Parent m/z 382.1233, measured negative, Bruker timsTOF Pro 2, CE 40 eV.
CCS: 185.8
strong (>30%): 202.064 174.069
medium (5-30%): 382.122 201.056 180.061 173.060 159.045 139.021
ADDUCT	[M-H]-
FORMULA	C20H21N3O3S
SMILES	CCc1cc2c(CSc3nnc(C4CC4)n3C3CC3)cc(=O)oc2cc1O
